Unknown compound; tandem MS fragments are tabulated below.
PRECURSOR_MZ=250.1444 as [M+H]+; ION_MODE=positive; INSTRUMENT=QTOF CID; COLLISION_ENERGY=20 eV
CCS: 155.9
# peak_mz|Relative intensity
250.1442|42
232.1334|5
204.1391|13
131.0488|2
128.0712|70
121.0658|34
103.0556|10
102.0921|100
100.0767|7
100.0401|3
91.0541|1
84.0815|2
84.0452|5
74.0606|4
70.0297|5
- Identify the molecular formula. C14H19NO3
- Structure, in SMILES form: O=C(C(O)Cc1ccccc1)N1CCCOCC1
